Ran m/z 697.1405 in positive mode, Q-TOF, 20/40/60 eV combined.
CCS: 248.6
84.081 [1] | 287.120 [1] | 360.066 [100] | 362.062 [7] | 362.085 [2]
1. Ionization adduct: [2M+Na]+
2. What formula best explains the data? C14H15F4NO2S
3. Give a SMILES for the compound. c1ccc(C(F)(F)F)c(F)c1C(=O)NCC1(O)CCSCC1
